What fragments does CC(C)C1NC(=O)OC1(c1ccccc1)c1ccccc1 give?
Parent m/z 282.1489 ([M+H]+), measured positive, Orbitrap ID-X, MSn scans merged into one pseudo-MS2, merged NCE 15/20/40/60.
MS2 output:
77.0385 121
79.0541 664
91.0541 375
95.0490 75
105.0698 86
106.0650 999
128.0619 196
143.0854 419
150.0549 726
152.0619 80
165.0697 59
167.0855 129
178.0775 95
196.1121 65
221.1326 351
238.1593 55
